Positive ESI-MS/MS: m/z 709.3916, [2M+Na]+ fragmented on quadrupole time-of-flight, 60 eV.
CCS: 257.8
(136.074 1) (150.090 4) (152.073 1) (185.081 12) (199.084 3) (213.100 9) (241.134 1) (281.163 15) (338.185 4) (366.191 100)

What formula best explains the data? C18H25N5O2
Precursor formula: C36H50N10NaO4+
Q: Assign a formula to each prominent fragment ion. 366.191 C18H25N5NaO2+; 281.163 C16H22N2NaO+; 213.100 C11H14N2NaO+; 150.090 C7H13NNaO+
SMILES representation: Cc1cccc(CNC(=O)CN2CCCC(O)(Cn3ccnn3)C2)c1
